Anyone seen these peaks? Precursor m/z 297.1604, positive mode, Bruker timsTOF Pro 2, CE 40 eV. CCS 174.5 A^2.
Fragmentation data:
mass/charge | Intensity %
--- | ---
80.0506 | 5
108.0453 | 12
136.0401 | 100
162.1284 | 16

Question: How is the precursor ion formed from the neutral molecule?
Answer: [M+H]+
Question: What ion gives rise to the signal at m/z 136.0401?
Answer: C7H6NO2+
Question: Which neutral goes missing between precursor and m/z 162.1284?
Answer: C7H5NO2
Question: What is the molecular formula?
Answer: C18H20N2O2
Question: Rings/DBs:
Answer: 10
Question: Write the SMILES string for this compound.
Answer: Cc1ccc(C(=O)N2CCC(c3ccccc3)CC2)c(=O)[nH]1
Question: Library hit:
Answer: 6-methyl-3-(4-phenylpiperidine-1-carbonyl)-1,2-dihydropyridin-2-one
